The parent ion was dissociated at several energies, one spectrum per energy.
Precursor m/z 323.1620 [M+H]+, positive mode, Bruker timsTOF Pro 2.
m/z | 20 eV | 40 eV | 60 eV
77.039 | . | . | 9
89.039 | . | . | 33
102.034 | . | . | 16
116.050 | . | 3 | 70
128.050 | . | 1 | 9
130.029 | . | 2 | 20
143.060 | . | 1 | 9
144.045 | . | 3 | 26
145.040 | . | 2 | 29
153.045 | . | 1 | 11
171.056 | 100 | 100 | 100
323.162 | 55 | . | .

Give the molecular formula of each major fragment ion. 171.056 C10H7N2O+, 153.045 C10H5N2+, 144.045 C9H6NO+, 130.029 C8H4NO+, 116.050 C8H6N+, 102.034 C7H4N+, 89.039 C7H5+. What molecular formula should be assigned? C17H18N6O. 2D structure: CCc1nnc2n1CCN(C(=O)c1ccccc1-n1cccn1)C2. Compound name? 1-(2-{3-ethyl-5H,6H,7H,8H-[1,2,4]triazolo[4,3-a]pyrazine-7-carbonyl}phenyl)-1H-pyrazole.
